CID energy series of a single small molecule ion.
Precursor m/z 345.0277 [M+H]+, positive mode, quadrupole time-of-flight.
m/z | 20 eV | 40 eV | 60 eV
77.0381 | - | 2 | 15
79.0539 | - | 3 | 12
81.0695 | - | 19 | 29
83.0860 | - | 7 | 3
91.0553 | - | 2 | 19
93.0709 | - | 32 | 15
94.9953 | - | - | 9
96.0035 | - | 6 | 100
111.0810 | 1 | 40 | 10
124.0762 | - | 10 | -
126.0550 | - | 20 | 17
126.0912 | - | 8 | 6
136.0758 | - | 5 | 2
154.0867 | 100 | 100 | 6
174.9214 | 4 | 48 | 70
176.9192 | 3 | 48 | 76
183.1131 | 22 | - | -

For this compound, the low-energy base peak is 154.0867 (C8H12NO2+) and the high-energy base peak is 96.0035 (C5H4S+).
FRAGMENTS	183.1131 C9H15N2O2+, 174.9214 C5H4BrS+, 154.0867 C8H12NO2+, 126.0550 C6H8NO2+, 124.0762 C7H10NO+, 111.0810 C7H11O+, 96.0035 C5H4S+, 93.0709 C7H9+
FORMULA	C13H17BrN2O2S
SMILES	O=C(NCc1ccc(Br)s1)N1CCC2(CCOC2)C1
